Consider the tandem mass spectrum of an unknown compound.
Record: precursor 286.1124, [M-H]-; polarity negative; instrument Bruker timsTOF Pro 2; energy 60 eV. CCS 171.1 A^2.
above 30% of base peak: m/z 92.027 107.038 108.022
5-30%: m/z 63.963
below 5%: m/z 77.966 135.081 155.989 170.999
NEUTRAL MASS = 287.1191
PRECURSOR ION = C13H20NO4S-
FRAGMENTS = 135.081 C9H11O-, 92.027 C6H4O-, 77.966 NO2S-, 63.963 O2S-
FORMULA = C13H21NO4S
RDBE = 4
GROUPS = alcohol; sulfonamide; benzene ring
SMILES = CCCOc1ccc(S(=O)(=O)NC(CC)CO)cc1
NAME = N-(1-hydroxybutan-2-yl)-4-propoxybenzene-1-sulfonamide
